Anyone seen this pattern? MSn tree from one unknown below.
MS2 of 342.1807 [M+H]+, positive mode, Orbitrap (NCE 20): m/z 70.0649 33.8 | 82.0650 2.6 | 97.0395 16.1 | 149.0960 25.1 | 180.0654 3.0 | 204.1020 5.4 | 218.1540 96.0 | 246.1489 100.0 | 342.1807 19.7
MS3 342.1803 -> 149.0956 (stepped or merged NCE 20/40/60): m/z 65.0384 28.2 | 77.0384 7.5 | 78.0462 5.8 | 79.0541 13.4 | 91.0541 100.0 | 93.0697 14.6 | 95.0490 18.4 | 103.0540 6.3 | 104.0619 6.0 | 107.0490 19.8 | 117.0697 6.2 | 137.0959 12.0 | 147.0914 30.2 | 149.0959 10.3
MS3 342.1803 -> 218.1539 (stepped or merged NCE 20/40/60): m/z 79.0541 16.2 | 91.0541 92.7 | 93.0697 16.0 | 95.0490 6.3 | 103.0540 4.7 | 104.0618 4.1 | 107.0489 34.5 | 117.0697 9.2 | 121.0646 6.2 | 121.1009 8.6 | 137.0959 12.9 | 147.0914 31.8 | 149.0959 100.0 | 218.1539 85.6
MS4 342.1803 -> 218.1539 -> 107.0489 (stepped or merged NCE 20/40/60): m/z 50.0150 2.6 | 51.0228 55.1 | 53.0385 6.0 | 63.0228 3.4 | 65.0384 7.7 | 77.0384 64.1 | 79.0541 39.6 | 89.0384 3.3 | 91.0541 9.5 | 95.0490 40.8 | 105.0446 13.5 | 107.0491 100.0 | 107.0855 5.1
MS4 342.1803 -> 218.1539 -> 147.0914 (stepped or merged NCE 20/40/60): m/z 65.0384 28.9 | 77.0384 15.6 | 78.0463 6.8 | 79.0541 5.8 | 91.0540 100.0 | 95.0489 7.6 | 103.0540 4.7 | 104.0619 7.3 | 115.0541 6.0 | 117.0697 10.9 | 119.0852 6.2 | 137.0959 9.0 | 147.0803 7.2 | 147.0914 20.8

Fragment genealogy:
C19H24N3O3+ -(C9H11N3O2)-> C10H13O+
C19H24N3O3+ -(C5H4N2O2)-> C14H20NO+ -(C7H13N)-> C7H7O+
Q: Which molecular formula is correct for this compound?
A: C19H23N3O3
Q: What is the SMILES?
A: CC(C)c1ccc(OCC(=O)N2CCC(Oc3ncccn3)C2)cc1
